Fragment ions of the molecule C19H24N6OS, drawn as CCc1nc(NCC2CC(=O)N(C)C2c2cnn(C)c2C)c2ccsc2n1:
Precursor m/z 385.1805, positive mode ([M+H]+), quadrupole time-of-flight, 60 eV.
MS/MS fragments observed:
* 109.077 ... 15% C6H9N2+
* 110.006 ... 25%
* 135.002 ... 15% C6H3N2S+
* 135.092 ... 30% C8H11N2+
* 137.018 ... 27% C6H5N2S+
* 147.093 ... 16% C9H11N2+
* 163.033 ... 64% C8H7N2S+
* 192.060 ... 100% C9H10N3S+
CCS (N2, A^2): 195.6
